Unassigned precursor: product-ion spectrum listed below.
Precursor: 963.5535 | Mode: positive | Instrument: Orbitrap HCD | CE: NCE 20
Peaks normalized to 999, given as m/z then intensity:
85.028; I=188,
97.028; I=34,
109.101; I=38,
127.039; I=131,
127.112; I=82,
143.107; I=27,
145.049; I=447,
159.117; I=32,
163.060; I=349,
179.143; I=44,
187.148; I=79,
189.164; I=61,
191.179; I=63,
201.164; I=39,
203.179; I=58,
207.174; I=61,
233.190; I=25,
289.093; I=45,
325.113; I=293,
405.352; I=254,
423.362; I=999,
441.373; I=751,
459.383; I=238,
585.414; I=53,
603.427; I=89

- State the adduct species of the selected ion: [M+H]+
- Formula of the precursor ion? C48H83O19+
- Assign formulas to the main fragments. 603.427 C36H59O7+; 585.414 C36H57O6+; 325.113 C12H21O10+; 289.093 C12H17O8+; 163.060 C6H11O5+; 145.049 C6H9O4+; 127.039 C6H7O3+; 85.028 C4H5O2+
- What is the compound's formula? C48H82O19
- Degree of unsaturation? 8
- Identify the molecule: Mogroside III
- Resolved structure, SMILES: CC(CCC(OC1OC(COC2OC(CO)C(O)C(O)C2O)C(O)C(O)C1O)C(C)(C)O)C1CCC2(C)C3CC=C4C(CCC(OC5OC(CO)C(O)C(O)C5O)C4(C)C)C3(C)C(O)CC12C
